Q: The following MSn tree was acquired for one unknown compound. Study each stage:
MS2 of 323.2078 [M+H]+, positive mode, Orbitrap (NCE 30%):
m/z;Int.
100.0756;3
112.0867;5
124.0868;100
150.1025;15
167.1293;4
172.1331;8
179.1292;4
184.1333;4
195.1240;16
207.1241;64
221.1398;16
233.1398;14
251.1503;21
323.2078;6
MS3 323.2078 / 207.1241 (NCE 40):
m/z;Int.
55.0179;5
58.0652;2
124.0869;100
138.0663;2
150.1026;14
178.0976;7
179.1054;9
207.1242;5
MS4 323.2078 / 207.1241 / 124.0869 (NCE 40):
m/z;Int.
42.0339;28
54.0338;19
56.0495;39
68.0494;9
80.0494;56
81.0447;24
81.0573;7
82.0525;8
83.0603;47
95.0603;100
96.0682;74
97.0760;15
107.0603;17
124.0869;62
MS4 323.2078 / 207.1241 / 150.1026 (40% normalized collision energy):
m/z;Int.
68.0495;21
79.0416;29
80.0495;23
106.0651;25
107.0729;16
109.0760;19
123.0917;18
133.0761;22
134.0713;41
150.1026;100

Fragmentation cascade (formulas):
C16H27N4O3+, minus C6H12O2 gives C10H15N4O+, minus C4H5NO gives C6H10N3+
C16H27N4O3+, minus C6H12O2 gives C10H15N4O+, minus C2H3NO gives C8H12N3+
FORMULA: C16H26N4O3
SMILES: Cc1cc(N2CCC(N3CC(CO)OC(C)(C)C3)C2=O)n(C)n1
